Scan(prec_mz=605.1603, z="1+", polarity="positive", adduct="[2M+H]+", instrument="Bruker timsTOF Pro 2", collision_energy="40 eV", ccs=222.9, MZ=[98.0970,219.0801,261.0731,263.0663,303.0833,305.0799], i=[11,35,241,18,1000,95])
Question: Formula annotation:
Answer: C12H18N2O3S2
Question: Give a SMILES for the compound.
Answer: CC(=O)N1CCC(CNS(=O)(=O)c2cccs2)CC1
Question: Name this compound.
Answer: N-[(1-acetylpiperidin-4-yl)methyl]thiophene-2-sulfonamide
